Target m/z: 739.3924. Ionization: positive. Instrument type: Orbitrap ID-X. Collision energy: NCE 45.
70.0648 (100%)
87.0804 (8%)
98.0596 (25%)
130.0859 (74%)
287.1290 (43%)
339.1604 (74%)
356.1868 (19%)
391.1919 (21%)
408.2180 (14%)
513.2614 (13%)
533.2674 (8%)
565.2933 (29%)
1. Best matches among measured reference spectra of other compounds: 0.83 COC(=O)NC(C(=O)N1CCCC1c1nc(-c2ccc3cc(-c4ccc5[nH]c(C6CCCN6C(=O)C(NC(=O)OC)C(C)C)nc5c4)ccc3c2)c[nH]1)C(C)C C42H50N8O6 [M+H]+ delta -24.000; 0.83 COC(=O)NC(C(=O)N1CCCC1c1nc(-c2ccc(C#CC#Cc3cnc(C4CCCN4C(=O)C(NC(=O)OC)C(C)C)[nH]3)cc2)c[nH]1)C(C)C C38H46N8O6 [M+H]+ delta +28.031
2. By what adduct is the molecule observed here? [M+H]+
3. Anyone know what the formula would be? C40H50N8O6
4. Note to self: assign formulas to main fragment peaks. 565.2933 C33H37N6O3+; 391.1919 C26H23N4+; 356.1868 C22H22N5+; 339.1604 C22H19N4+; 287.1290 C18H15N4+; 130.0859 C6H12NO2+; 98.0596 C5H8NO+; 70.0648 C4H8N+
5. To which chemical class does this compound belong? Organic acids and derivatives > Carboxylic acids and derivatives > Amino acids, peptides, and analogues
6. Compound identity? Daclatasvir
7. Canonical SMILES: COC(=O)NC(C(=O)N1CCCC1c1ncc(-c2ccc(-c3ccc(-c4cnc(C5CCCN5C(=O)C(NC(=O)OC)C(C)C)[nH]4)cc3)cc2)[nH]1)C(C)C
